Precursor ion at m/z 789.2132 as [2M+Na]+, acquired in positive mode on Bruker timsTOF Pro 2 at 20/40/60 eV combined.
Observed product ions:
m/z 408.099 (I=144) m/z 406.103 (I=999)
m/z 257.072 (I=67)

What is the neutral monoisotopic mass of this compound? 383.1126
Identify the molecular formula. C20H21N3OS2
Which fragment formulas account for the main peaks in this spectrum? 406.103 C20H21N3NaOS2+, 257.072 C12H14N2NaOS+
Hydrogen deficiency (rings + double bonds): 12
Propose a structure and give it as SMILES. O=C(CSCc1nc2ccccc2s1)N1CCN(c2ccccc2)CC1
